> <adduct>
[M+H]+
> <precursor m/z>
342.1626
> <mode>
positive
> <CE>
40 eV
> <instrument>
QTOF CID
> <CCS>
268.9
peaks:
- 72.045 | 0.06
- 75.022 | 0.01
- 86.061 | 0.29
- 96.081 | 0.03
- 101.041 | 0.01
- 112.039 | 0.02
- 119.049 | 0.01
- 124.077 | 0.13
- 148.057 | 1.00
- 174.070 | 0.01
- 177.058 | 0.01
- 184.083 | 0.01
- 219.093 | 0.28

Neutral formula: C19H20FN3O2. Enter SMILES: C1CN(C(=O)Cc2c[nH]c3cc(F)ccc23)C(c2cccn2C)CO1.
